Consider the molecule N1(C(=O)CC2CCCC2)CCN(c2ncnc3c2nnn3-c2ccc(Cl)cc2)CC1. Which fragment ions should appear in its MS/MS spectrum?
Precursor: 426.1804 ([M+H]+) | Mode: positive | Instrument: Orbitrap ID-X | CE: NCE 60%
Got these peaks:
288.1010, 11 | 245.0587, 81 | 218.0478, 13 | 210.0900, 9 | 209.0819, 15 | 204.0321, 7 | 202.0164, 11 | 177.0207, 7 | 83.0850, 72 | 70.0647, 20 | 55.0538, 100 | 44.0492, 13
